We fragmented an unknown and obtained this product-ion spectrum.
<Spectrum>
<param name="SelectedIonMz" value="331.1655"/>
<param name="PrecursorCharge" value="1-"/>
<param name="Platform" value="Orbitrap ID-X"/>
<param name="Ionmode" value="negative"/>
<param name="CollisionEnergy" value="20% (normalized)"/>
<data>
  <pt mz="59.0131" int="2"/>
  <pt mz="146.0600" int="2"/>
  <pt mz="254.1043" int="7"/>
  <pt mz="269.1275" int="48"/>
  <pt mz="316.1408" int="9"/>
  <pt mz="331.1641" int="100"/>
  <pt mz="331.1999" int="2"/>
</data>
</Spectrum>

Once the [M-H]- adduct is accounted for, M = 331.1655 + 1.0073 = 332.1728 Da.
We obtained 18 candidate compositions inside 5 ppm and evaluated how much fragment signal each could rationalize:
C12H25N6O3P +0.6 ppm, 86%
C15H28ClF3O2 -0.7 ppm, 98%
C18H24N2O4 -2.5 ppm, 100%
C9H26FN6O4P -2.8 ppm, 98%
C10H26ClFN6O3 -3.4 ppm, 87%
Result: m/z 146.0600 explained (C9H8NO-, C18H24N2O4); not explained (C15H28ClF3O2).
The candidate C18H24N2O4 wins on explained fragment intensity; error -2.5 ppm, RDBE 8.
Interpreting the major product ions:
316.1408 C17H20N2O4-, loss of a methyl radical (CH3)
269.1275 C16H17N2O2-, loss of C2H6O2
254.1043 C15H14N2O2-, loss of C3H9O2
Observed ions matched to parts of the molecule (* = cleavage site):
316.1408 *Oc1ccc2cc(C(=O)NCC3(OCCO)CCCC3)[nH]c2c1
269.1275 *C1(CNC(=O)c2cc3ccc(OC)cc3[nH]2)CCCC1
The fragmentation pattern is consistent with COc1ccc2cc(C(=O)NCC3(OCCO)CCCC3)[nH]c2c1, formula C18H24N2O4.
